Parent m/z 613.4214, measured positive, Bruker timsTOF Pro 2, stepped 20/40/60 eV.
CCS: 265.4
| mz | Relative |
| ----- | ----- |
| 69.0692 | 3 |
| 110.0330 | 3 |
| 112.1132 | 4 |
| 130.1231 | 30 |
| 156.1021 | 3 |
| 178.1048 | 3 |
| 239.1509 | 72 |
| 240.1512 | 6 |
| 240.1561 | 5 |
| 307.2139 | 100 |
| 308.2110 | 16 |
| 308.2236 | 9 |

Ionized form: [2M+H]+
Anyone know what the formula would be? C16H26N4O2
Label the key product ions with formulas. 307.2139 C16H27N4O2+, 239.1509 C11H19N4O2+, 130.1231 C7H16NO+
Determine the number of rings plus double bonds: 6
Substance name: N-[1-(1-cyclopropylethyl)-1H-pyrazol-4-yl]-4-(hydroxymethyl)-4-methylpiperidine-1-carboxamide
Suggested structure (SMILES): C1(C)(CO)CCN(C(=O)Nc2cnn(C(C)C3CC3)c2)CC1
